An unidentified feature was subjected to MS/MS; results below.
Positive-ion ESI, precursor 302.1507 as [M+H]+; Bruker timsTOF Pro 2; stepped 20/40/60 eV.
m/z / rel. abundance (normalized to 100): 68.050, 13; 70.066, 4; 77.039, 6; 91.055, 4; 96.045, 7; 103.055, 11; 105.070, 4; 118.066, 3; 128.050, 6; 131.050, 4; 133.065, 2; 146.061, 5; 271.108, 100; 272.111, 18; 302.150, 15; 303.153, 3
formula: C16H19N3O3
name: 3-(2-{1,3-dioxo-hexahydro-1H-pyrrolo[1,2-c]imidazol-2-yl}ethyl)-N-methylbenzamide
smiles: C1CCN2C(=O)N(CCc3cccc(C(=O)NC)c3)C(=O)C12
